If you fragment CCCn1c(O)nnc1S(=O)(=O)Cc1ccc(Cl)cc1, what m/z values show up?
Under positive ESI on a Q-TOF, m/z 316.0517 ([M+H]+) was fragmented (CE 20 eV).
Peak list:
S above 30% of base peak: 252.091 210.043 125.016 [C7H6Cl+] | M 5-30%: 216.112 | W below 5%: 98.035 [C3H4N3O+]
CCS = 164.8
